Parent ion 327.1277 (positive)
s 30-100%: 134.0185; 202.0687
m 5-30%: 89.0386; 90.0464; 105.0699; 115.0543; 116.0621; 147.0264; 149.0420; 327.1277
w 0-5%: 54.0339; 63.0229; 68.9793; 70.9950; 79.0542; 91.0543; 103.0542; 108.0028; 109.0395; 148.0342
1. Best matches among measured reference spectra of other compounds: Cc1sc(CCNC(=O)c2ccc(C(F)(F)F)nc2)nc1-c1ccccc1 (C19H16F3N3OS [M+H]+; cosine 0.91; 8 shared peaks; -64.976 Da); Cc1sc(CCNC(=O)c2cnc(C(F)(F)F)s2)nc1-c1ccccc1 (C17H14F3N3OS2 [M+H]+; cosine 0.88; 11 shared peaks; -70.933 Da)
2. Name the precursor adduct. [M+H]+
3. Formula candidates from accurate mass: C18H24Cl2O (0.0 ppm), C17H18N4OS (+0.9 ppm), C14H25ClFO3P (-3.0 ppm), C15H23N2O2PS (-4.2 ppm); 26 CHNOPSFCl formulas within 5 ppm
4. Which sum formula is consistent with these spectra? C17H18N4OS
5. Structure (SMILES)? Cc1sc(CCNC(=O)c2ccnn2C)nc1-c1ccccc1
6. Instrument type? Orbitrap ID-X, MSn scans merged into one pseudo-MS2
7. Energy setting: NCE 20/30/40/60 merged
